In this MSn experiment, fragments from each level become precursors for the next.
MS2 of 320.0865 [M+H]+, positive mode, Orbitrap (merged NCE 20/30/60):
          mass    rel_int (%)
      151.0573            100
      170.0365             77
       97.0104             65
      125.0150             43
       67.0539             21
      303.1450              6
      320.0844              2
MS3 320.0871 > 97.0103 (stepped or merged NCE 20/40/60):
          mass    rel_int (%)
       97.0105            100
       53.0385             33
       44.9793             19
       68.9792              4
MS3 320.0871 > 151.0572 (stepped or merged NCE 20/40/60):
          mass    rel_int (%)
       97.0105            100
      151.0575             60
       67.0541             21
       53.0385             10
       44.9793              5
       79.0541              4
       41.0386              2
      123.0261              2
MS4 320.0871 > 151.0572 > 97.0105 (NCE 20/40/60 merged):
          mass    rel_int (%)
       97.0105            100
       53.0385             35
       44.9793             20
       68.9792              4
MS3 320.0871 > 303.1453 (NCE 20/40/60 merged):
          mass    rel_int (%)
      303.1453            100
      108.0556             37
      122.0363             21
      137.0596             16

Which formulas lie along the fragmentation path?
C17H19ClNOS+ -(C12H14ClNO)-> C5H5S+
C17H19ClNOS+ -(C8H8ClNO)-> C9H11S+ -(C4H6)-> C5H5S+
1. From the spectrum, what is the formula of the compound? C17H18ClNOS
2. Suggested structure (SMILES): c1ccsc1C1(NC(=O)Cc2ccccc2Cl)CCCC1
